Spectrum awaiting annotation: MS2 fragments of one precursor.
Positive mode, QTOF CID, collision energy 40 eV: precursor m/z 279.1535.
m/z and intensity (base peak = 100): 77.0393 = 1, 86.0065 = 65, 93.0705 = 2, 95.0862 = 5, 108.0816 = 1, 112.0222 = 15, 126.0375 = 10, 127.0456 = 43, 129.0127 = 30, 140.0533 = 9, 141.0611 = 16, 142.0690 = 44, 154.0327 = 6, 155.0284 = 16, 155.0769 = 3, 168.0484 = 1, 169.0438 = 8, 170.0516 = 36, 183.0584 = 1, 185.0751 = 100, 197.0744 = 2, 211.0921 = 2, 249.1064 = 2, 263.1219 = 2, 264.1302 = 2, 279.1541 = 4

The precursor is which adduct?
[M+H]+
Which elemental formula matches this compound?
C15H22N2OS
Functional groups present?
amide; thiazole
What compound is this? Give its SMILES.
CC(C)(C)c1ncc(C(=O)NC(C2CC2)C2CC2)s1
